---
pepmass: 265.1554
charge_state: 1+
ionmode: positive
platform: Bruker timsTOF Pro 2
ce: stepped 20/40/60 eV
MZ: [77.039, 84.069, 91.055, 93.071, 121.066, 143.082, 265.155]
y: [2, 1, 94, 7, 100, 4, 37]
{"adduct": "[M+H]+", "neutral_mass": "264.1474", "formula": "C14H20N2O3", "precursor_ion": "C14H21N2O3+", "fragments": "143.082 C6H11N2O2+, 121.066 C8H9O+, 93.071 C7H9+, 91.055 C7H7+", "groups": "carboxylic acid; methoxy; tertiary amine; benzene ring; piperazine", "smiles": "COc1ccccc1CN1CCN(CC(=O)O)CC1"}
